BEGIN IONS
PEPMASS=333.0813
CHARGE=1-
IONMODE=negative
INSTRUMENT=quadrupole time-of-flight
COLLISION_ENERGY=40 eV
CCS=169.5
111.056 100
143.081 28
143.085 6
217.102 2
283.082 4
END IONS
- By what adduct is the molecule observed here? [M-H]-
- Monoisotopic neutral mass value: 334.0896
- Which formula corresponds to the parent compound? C14H17ClF2N2O3
- Precursor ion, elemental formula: C14H16ClF2N2O3-
- Fragment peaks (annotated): 143.081 C6H11N2O2-; 111.056 C5H7N2O-
- Candidate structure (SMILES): COC1CNC(C(=O)NCc2cc(Cl)ccc2OC(F)F)C1
- What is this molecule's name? (2R,4R)-N-{[5-chloro-2-(difluoromethoxy)phenyl]methyl}-4-methoxypyrrolidine-2-carboxamide
